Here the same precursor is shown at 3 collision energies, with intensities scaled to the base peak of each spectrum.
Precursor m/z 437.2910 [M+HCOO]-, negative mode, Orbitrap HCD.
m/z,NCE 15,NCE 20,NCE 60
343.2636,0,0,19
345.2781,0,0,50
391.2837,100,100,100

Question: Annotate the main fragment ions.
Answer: 391.2837 C24H39O4-; 345.2781 C23H37O2-; 343.2636 C23H35O2-
Question: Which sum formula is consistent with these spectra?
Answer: C24H40O4
Question: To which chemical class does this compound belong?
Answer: Lipids and lipid-like molecules > Steroids and steroid derivatives > Bile acids, alcohols and derivatives
Question: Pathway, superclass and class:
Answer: Terpenoids > Steroids > Cholane steroids
Question: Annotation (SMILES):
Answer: CC(CCC(=O)O)C1CCC2C3CCC4CC(O)CCC4(C)C3CC(O)C12C
Question: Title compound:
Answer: Deoxycholic acid
Question: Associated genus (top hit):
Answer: Homo
